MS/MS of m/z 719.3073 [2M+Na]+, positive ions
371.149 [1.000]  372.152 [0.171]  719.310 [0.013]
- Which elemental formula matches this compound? C20H20N4O2
- Formula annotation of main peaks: 371.149 C20H20N4NaO2+
- Which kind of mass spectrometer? Bruker timsTOF Pro 2
- CE: stepped 20/40/60 eV
- Collision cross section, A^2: 266.5
